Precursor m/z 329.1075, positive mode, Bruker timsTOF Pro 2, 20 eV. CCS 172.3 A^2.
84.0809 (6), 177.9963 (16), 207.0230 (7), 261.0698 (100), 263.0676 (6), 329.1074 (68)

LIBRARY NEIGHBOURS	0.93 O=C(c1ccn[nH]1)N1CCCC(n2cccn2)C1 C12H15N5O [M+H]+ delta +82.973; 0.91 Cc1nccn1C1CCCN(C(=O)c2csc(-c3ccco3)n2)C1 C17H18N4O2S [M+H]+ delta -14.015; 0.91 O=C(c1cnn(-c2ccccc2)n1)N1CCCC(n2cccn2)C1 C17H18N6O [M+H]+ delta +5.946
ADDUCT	[M+H]+
FORMULA	C16H16N4O2S
FRAGMENTS	261.0698 C13H13N2O2S+; 207.0230 C9H7N2O2S+; 177.9963 C8H4NO2S+; 84.0809 C5H10N+
SMILES	O=C(c1csc(-c2ccco2)n1)N1CCCC(n2cccn2)C1
